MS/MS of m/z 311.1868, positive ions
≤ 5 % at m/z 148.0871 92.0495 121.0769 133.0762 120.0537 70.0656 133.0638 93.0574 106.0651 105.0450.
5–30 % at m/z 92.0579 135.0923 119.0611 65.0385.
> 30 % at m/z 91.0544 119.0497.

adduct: [M+H]+
formula: C18H22N4O
smiles: Cc1cccc(C(=O)Nc2ccc(N3CCN(C)CC3)cn2)c1
instrument: Bruker timsTOF Pro 2
collision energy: 60 eV
ccs: 182.2
